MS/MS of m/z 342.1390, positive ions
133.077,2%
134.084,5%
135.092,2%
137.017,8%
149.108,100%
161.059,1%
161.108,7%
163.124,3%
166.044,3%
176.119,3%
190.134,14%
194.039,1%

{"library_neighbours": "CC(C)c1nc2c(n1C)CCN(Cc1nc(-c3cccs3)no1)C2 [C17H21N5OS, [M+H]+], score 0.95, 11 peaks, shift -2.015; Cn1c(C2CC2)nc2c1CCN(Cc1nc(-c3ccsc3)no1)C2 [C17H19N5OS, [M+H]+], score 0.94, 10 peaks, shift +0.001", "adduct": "[M+H]+", "candidate_formulas": "C17H19N5OS (+2.0 ppm), C13H19N5O6 (-5.3 ppm), C19H17F2N3O (-6.6 ppm), C14H29ClNO2PS (-8.2 ppm), C21H21ClFN (-8.6 ppm); 54 CHNOPSFCl formulas within 10 ppm", "formula": "C17H19N5OS", "smiles": "Cn1c(C2CC2)nc2c1CCN(Cc1nc(-c3cccs3)no1)C2", "instrument": "Bruker timsTOF Pro 2", "collision_energy": "40 eV", "ccs": "248.5"}
